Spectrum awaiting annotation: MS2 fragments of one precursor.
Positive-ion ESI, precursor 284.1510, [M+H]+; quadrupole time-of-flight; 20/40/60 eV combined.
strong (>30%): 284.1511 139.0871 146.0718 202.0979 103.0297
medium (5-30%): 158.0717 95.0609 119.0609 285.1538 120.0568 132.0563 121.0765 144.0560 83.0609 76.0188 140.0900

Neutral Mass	283.1433
Precursor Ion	C15H18N5O+
Fragments	202.0979 C11H12N3O+, 146.0718 C8H8N3+, 139.0871 C7H11N2O+
Formula	C15H17N5O
Rdbe	10
Groups	aniline nitrogen; nitrile; pyridine; morpholine; pyrazole
Smiles	Cc1cnn(CC2CN(c3cc(C#N)ccn3)CCO2)c1
